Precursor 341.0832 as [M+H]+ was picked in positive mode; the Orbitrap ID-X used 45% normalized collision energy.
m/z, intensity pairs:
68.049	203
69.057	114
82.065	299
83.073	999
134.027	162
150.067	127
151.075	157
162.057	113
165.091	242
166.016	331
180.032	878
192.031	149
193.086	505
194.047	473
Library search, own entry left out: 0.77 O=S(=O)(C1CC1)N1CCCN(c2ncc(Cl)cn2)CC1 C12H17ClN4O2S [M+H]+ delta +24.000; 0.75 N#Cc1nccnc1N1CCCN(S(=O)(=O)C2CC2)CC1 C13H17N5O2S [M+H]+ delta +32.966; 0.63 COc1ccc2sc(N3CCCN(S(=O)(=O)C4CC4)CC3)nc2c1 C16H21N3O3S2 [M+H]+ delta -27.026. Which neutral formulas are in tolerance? C14H17ClN4O2S (-0.4 ppm), C13H19Cl2FN2O3 (+0.7 ppm), C12H18F6S2 (+1.5 ppm), C9H14F2N6O4S (-1.8 ppm); 57 CHNOPSFCl formulas within 5 ppm. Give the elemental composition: C14H17ClN4O2S. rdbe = 8. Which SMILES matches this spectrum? N#Cc1cnc(N2CCCN(S(=O)(=O)C3CC3)CC2)c(Cl)c1.
